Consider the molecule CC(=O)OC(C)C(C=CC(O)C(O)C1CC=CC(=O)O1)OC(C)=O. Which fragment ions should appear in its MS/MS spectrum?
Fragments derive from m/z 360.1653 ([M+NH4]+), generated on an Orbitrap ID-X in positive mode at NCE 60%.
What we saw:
abundant, >30%: m/z 109.0646 95.0489 67.0540
less abundant, 5-30%: m/z 145.0647 131.0854 117.0697 109.0282 105.0696 97.0646 97.0282 95.0125 91.0540 83.0489 81.0696 81.0332 79.0540 69.0696 69.0332 55.0177 43.0178
